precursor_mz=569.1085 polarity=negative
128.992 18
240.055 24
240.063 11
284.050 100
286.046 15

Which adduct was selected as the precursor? [2M-H]-. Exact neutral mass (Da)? 285.0568. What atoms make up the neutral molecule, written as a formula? C13H13ClFNO3. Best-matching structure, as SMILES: CC1(C(=O)O)CCN(C(=O)c2ccc(Cl)cc2F)C1. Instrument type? Bruker timsTOF Pro 2. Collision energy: 40 eV. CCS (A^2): 225.2.
